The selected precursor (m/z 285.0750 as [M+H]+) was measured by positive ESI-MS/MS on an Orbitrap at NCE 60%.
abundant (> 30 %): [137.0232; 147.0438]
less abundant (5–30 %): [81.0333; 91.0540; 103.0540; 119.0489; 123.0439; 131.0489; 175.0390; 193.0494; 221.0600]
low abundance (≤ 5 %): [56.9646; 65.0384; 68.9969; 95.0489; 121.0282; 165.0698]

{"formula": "C16H12O5", "diagnostic_ions": "147.0438 = coumaroyl acylium, 91.0540 = benzyl/tropylium", "class": "Phenylpropanoids and polyketides > Homoisoflavonoids", "np_class": "Shikimates and Phenylpropanoids / Flavonoids", "smiles": "c12cc(O)ccc1C(=O)C(=Cc1ccc(O)c(O)c1)CO2", "name": "Sappanone a"}
